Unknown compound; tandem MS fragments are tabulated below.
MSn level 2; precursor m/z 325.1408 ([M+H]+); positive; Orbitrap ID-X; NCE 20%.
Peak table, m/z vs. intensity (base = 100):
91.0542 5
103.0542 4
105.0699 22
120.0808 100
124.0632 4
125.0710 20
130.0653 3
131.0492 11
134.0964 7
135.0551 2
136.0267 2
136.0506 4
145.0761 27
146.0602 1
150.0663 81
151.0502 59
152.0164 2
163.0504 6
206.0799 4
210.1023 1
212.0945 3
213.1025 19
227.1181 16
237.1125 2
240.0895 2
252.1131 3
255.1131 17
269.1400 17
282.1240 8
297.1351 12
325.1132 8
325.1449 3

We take [M+H]+, so the intact neutral weighs 325.1408 - 1.0073 = 324.1335 Da.
Searched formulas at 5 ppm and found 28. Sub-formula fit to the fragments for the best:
C16H16N6O2 +0.2 ppm, 99%
C8H18ClFN10O -0.7 ppm, 66%
C13H17FN6O3 -3.4 ppm, 95%
C14H21N4O3P -4.9 ppm, 93%
Top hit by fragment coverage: C16H16N6O2 [+0.2 ppm, RDBE 12]
Peak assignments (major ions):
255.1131 C15H15N2O2+, loss of CH2N4
227.1181 C14H15N2O+, loss of C2H2N4O
213.1025 C13H13N2O+, loss of C3H4N4O
163.0504 C8H7N2O2+, loss of C8H10N4
151.0502 C7H7N2O2+, loss of C9H10N4
131.0492 C9H7O+, loss of C7H10N6O
125.0710 C6H9N2O+, loss of C10H8N4O
120.0808 C8H10N+, loss of C8H7N5O2
105.0699 C8H9+, loss of C8H8N6O2
Formula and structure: C16H16N6O2; COc1ncccc1NC(=O)C(Cc1ccccc1)n1cnnn1
